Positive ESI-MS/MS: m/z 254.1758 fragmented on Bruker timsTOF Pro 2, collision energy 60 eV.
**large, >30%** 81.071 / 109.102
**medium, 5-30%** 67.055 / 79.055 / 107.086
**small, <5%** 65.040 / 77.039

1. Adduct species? [M+H]+
2. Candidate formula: C14H23NO3
3. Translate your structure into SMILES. CC(C)OC(=O)CNC(=O)C1CC2CCC1CC2
